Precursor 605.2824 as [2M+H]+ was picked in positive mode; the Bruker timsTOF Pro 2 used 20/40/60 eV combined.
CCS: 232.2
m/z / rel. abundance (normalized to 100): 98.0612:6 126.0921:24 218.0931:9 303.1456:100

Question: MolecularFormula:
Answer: C15H18N4O3
Question: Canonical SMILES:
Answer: N#Cc1cn(C2CC2)c(=O)n(CCCN2CCCC2=O)c1=O
Question: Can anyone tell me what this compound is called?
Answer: 1-cyclopropyl-2,4-dioxo-3-[3-(2-oxopyrrolidin-1-yl)propyl]-1,2,3,4-tetrahydropyrimidine-5-carbonitrile
